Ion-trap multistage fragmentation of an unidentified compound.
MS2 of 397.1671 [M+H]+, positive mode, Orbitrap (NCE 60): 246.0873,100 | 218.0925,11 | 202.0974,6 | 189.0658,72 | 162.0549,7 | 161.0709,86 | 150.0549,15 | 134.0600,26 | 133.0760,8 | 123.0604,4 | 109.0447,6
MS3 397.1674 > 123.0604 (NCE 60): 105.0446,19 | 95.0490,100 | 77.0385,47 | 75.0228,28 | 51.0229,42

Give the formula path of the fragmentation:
C21H22FN4O3+ -(C13H14N4O3)-> C8H8F+
What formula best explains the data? C21H21FN4O3
Structure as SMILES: CCc1c(C(=O)N2CCC2c2cccc(F)c2)cnc2c1c(=O)n(C)c(=O)n2C
